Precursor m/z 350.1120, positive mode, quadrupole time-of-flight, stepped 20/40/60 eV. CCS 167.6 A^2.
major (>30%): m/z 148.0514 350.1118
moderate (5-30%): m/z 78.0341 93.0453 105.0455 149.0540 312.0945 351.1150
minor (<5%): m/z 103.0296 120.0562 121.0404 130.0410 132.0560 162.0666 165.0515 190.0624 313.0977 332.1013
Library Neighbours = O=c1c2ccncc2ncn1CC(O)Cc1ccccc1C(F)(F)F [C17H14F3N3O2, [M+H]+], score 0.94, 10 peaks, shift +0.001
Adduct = [M+H]+
Formula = C17H14F3N3O2
Rdbe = 11
Smiles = O=c1c2ccncc2ncn1CC(O)Cc1ccc(C(F)(F)F)cc1
